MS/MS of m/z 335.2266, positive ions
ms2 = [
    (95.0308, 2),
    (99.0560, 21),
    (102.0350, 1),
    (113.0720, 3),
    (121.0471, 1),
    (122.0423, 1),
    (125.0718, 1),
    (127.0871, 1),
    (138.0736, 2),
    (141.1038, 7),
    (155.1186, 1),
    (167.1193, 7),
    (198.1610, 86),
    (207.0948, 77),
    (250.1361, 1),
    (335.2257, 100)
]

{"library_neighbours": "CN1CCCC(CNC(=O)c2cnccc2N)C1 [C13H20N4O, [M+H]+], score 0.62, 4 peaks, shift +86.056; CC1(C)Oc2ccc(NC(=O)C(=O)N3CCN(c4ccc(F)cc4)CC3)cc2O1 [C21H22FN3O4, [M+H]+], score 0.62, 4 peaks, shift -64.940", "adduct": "[M+H]+", "formula": "C15H28F2N4O2", "precursor_ion": "C15H29F2N4O2+", "groups": "tertiary amine, urea, piperazine", "smiles": "CN1CCN(CCNC(=O)N2CC(OCC(F)F)C2)CC1(C)C", "instrument": "Bruker timsTOF Pro 2", "collision_energy": "stepped 20/40/60 eV"}
